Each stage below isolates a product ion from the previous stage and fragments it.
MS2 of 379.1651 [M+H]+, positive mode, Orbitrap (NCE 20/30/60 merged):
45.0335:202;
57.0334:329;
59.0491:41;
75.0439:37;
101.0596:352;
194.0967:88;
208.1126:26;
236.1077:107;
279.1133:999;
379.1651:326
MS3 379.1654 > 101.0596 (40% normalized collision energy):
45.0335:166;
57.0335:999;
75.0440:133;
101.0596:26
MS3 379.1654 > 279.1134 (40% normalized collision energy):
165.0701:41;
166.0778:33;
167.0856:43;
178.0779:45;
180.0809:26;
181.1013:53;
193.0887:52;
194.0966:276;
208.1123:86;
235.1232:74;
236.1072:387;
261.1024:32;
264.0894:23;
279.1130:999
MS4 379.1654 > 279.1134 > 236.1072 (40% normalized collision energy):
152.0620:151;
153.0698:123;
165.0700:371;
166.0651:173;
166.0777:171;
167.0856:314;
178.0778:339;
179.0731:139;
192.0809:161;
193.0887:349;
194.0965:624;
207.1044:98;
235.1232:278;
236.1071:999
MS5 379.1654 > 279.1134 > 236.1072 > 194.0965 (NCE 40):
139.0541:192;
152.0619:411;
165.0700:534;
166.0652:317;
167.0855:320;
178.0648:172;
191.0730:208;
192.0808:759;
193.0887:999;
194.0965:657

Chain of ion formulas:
C22H23N2O4+ -(C17H14N2O2)-> C5H9O2+
C22H23N2O4+ -(C5H8O2)-> C17H15N2O2+ -(CHNO)-> C16H14NO+ -(C2H2O)-> C14H12N+
FORMULA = C22H22N2O4
SMILES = O=c1nc(OCC2COCCO2)cc2n1CCc1cc(C#CC3CC3)ccc1-2
